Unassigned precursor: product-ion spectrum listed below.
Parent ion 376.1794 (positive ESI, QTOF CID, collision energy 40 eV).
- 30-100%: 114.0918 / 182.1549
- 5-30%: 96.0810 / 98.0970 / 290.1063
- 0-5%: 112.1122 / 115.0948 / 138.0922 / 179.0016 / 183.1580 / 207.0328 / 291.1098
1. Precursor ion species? [M+H]+
2. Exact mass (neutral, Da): 375.1714
3. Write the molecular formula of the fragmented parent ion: C20H27ClN3O2+
4. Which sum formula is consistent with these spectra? C20H26ClN3O2
5. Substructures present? amide, tertiary amine, nitrile, benzene ring, piperidine, aryl chloride
6. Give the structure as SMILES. N#Cc1ccc(NC(=O)CCN2CCC(OC3CCCC3)CC2)cc1Cl
7. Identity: N-(3-chloro-4-cyanophenyl)-3-[4-(cyclopentyloxy)piperidin-1-yl]propanamide
